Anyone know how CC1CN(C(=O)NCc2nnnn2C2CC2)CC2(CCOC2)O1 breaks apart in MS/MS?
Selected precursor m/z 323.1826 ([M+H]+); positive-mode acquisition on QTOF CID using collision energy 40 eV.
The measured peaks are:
mz,Relative intensity,ion
70.0645,12,C4H8N+
71.0488,29,C4H7O+
83.0243,51,C3H3N2O+
83.0487,46,C5H7O+
84.0441,31,C4H6NO+
88.0760,43,C4H10NO+
101.0602,100,C5H9O2+
123.0555,40,C6H7N2O+
156.1015,15,
158.1188,38,C8H16NO2+
166.0727,64,
184.0951,11,
Ion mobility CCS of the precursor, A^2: 179.4
